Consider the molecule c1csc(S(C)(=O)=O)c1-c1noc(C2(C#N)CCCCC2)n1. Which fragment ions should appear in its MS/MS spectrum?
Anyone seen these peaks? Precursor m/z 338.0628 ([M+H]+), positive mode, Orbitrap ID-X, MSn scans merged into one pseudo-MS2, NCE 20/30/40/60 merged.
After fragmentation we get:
> 81.0697 999
> 140.0038 812
> 108.0805 766
> 84.9980 596
> 79.0541 338
> 57.9872 210
> 59.9903 198
> 338.0626 167
> 83.9903 152
> 112.0089 141
> 53.0386 122
> 202.9942 101
